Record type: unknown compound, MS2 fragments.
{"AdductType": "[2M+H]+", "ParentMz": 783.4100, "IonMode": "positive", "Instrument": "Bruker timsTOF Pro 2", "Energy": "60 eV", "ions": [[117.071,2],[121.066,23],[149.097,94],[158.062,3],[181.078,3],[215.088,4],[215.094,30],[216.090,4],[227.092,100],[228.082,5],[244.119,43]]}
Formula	C22H25N5O2
Smiles	c12cc(C)ccc1n1c(CNC(C)(C)c3ccccc3OC)nnc1n(C)c2=O
